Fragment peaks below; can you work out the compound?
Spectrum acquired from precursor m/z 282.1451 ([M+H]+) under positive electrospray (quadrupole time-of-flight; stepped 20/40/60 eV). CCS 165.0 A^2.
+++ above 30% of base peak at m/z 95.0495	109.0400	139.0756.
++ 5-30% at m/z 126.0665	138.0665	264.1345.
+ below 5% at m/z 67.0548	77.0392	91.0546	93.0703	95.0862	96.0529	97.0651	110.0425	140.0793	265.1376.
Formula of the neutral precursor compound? C13H19N3O4
Name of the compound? 3-[(1-methyl-1H-pyrazol-3-yl)formamido]-2-(oxan-4-yl)propanoic acid
Enter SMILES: Cn1ccc(C(=O)NCC(C(=O)O)C2CCOCC2)n1
